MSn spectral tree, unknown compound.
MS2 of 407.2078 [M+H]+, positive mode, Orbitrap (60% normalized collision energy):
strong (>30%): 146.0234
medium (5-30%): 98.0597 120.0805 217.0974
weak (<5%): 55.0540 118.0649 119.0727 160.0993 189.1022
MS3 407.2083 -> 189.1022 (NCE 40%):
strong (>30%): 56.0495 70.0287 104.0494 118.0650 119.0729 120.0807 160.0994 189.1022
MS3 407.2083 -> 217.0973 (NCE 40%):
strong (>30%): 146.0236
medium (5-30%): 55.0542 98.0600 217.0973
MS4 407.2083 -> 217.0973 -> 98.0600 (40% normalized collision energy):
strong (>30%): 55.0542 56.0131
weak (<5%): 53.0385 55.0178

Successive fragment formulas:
C23H27N4O3+ -(C12H14N2O2)-> C11H13N2O+
C23H27N4O3+ -(C11H14N2O)-> C12H13N2O2+ -(C7H5NO)-> C5H8NO+
- What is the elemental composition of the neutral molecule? C23H26N4O3
- Identify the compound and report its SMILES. N1(c2ccccc2)CCN(C(=O)C(=O)Nc2ccc(C(=O)N3CCCC3)cc2)CC1
